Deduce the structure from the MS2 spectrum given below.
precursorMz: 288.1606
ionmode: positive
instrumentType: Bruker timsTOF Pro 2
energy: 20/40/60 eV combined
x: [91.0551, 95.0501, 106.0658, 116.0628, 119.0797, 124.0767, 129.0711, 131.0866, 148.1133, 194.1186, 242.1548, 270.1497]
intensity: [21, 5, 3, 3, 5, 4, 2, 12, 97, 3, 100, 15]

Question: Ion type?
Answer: [M+H]+
Question: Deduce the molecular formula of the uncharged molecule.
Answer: C17H21NO3
Question: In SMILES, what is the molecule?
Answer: c1cccc(C(CC)(CNC(=O)C2CC=CC2)C(=O)O)c1
